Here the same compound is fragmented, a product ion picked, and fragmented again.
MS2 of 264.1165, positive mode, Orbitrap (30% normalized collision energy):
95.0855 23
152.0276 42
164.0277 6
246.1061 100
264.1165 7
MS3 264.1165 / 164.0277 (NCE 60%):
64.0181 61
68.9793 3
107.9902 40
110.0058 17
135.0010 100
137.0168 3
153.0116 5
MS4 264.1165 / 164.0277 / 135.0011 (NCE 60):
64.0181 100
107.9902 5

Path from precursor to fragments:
C13H18N3OS+, minus C6H12O gives C7H6N3S+, minus CH3N gives C6H3N2S+
Determine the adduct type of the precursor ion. [M+H]+. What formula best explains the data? C13H17N3OS. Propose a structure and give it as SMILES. OC1(CNc2ncnc3sccc23)CCCCC1.
